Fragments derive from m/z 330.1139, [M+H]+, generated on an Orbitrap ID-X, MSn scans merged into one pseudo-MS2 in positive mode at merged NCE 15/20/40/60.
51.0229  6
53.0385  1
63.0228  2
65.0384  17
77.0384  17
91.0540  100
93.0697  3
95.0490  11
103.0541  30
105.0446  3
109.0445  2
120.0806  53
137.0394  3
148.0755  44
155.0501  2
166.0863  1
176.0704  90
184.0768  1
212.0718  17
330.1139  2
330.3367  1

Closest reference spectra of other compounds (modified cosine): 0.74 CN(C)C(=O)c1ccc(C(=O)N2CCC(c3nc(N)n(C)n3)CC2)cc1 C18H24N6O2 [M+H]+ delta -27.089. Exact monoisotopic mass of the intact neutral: 329.1063. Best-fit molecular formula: C18H16FNO4. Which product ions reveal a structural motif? 109.0445 = fluorobenzyl; 91.0540 = benzyl/tropylium; 77.0384 = phenyl. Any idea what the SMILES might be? O=C(Cc1ccccc1)NCC(=O)OCC(=O)c1ccc(F)cc1.
